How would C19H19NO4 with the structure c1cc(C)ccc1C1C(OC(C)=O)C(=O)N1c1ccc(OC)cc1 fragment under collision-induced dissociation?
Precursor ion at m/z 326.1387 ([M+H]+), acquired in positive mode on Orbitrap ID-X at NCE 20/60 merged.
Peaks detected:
Dominant (>30%): 43.018 [C2H3O+], 105.069 [C8H9+], 134.060 [C8H8NO+], 205.089 [C15H11N+], 226.123 [C15H16NO+], 266.118 [C17H16NO2+]
Intermediate (5-30%): 122.060 [C7H8NO+], 135.080 [C9H11O+]
